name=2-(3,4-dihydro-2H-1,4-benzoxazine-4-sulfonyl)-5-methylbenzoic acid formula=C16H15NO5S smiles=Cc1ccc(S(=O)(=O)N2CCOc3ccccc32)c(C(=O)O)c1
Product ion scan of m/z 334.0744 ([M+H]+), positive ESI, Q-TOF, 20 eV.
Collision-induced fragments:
> x: 135.0684, ab: 100, label: C8H9NO+
> x: 150.0555, ab: 16
> x: 252.1030, ab: 7
> x: 316.0646, ab: 48, label: C16H14NO4S+
Ion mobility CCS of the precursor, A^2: 171.1
